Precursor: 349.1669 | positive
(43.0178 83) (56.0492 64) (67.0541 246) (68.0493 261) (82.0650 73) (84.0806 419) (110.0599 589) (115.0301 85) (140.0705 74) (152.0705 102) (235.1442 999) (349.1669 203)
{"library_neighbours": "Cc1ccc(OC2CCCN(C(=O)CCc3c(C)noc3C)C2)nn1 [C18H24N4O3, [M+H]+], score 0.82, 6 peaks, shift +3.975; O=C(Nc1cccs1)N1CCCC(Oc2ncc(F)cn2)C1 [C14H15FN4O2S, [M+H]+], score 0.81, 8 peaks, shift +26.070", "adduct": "[M+H]+", "formula": "C17H21FN4O3", "diagnostic_ions": "84.0806 = tetrahydropyridinium (piperidine type)", "groups": "amide; piperidine; pyrimidine; aryl fluoride", "smiles": "Cc1noc(C)c1CCC(=O)N1CCC(Oc2ncc(F)cn2)CC1", "instrument": "Orbitrap ID-X, MSn scans merged into one pseudo-MS2", "collision_energy": "merged NCE 15/20/40/60"}
